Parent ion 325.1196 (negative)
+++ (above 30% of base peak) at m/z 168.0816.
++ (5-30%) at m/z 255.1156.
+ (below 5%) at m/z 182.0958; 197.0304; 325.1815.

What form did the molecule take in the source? [M-H]-
Uncharged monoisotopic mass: 326.1267
Candidate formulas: C18H18N2O4 (+0.7 ppm), C11H24ClN4O3P (-1.8 ppm), C12H24Cl2N4O2 (-2.3 ppm), C21H17F3 (-4.2 ppm), C16H15FN6O (-6.9 ppm); 57 CHNOPSFCl formulas within 10 ppm
Give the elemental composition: C18H18N2O4
Formula, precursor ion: C18H17N2O4-
Key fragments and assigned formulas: 255.1156 C15H15N2O2-, 168.0816 C12H10N-
Contained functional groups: carboxylic acid, amide, benzene ring, pyridine, morpholine
Molecular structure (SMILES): O=C(O)C1CN(C(=O)c2cc(C3CC3)nc3ccccc23)CCO1
MS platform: Bruker timsTOF Pro 2
Collision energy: 40 eV
Collision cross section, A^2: 178.6
